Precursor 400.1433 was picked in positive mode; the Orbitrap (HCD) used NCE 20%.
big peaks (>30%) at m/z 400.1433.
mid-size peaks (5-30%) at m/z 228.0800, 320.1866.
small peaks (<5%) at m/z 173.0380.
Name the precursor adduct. [M+H]+
Exact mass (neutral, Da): 399.1365
Which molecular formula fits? C19H21N5O3S
Fragmentation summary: 228.0800 C9H14N3O2S+; 173.0380 C6H9N2O2S+
Any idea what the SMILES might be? Cc1nn(C)c(C)c1S(=O)(=O)N1CC(n2nc(-c3ccccc3)ccc2=O)C1
